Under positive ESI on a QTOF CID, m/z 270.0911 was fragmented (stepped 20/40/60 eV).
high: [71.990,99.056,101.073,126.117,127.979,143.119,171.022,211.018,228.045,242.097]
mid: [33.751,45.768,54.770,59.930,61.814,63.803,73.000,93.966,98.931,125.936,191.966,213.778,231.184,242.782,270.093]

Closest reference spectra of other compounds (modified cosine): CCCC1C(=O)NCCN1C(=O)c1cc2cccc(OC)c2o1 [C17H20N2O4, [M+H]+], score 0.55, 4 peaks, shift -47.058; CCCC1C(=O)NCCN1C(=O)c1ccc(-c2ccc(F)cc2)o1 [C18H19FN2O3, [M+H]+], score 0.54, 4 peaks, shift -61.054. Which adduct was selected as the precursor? [M+H]+. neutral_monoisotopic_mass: 269.0834. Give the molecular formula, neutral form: C11H15N3O3S. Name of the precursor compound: 4-(2-oxo-2,3-dihydro-1,3-thiazole-4-carbonyl)-1-(propan-2-yl)piperazin-2-one. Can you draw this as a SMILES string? O=C1CN(C(=O)c2csc(=O)[nH]2)CCN1C(C)C.
